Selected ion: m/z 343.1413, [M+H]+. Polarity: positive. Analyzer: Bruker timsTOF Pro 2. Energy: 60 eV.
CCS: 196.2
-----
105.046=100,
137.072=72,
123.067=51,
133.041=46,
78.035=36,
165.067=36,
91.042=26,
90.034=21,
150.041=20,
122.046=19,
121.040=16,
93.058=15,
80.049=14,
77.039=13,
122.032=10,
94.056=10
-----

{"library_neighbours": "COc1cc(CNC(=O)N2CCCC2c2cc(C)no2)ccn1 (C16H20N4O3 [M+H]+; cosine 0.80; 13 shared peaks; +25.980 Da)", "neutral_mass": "342.1328", "candidate_formulas": "C17H18N4O4 (+3.6 ppm), C19H22ClF3 (-6.4 ppm), C12H18F4N4O3 (+7.4 ppm), C10H20F6N4S (+8.0 ppm); 67 CHNOPSFCl formulas within 10 ppm", "formula": "C17H18N4O4", "fragments": "165.067 C8H9N2O2+; 137.072 C7H9N2O+; 121.040 C6H5N2O+; 105.046 C6H5N2+; 93.058 C6H7N+; 91.042 C6H5N+; 90.034 C6H4N+; 78.035 C5H4N+", "diagnostic_ions": "77.039 = phenyl", "smiles": "COc1cc(CNc2nc(-c3ccc(OC)c(OC)c3)no2)ccn1"}
